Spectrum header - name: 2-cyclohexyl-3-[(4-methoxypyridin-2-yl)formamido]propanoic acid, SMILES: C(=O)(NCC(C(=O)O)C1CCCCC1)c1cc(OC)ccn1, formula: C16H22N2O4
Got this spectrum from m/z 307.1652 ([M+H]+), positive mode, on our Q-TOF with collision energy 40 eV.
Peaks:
65.039,"3" [C5H5+] | 67.055,"39" [C5H7+] | 79.055,"2" [C6H7+] | 81.070,"11" [C6H9+] | 93.022,"3" [C5H3NO+] | 107.086,"2" [C8H11+] | 108.045,"100" [C6H6NO+] | 109.102,"47" [C8H13+] | 126.056,"3" [C6H8NO2+] | 136.040,"54" [C7H6NO2+] |
137.097,"6" [C9H13O+] | 165.067,"44" [C8H9N2O2+]
